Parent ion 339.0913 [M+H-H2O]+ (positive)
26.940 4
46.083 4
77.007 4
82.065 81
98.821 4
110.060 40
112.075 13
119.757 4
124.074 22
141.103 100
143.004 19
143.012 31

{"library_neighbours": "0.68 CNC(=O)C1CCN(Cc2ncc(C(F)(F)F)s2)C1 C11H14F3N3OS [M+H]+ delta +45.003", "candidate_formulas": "C16H18ClFN2O4 (+1.9 ppm), C8H16F4N4O7 (-2.6 ppm), C13H12N10OS (+8.3 ppm); 113 CHNOPSFCl formulas within 10 ppm", "formula": "C16H18ClFN2O4", "precursor_ion": "C16H17ClFN2O3+", "fragments": "141.103 C7H13N2O+, 110.060 C6H8NO+, 82.065 C5H8N+", "name": "(2S,5S)-1-[2-(4-chloro-3-fluorophenyl)acetyl]-5-(methylcarbamoyl)piperidine-2-carboxylic acid", "smiles": "CNC(=O)C1CCC(C(=O)O)N(C(=O)Cc2ccc(Cl)c(F)c2)C1", "instrument": "Bruker timsTOF Pro 2", "collision_energy": "40 eV", "ccs": "173.5"}
